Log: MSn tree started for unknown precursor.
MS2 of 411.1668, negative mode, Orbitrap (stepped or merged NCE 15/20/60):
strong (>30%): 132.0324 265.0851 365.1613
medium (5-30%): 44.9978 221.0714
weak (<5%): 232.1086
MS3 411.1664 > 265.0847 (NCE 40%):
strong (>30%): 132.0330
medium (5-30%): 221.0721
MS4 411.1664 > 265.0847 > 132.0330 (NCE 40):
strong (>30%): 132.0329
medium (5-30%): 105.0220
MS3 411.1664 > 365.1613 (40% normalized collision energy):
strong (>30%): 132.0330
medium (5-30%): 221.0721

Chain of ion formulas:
C21H23N4O5- -(CH2O2)-> C20H21N4O3-
ADDUCT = [M+HCOO]-
FORMULA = C20H22N4O3
SMILES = C(c1noc2ccc(NC(=O)NCc3ccccc3)cc12)N1CCOCC1
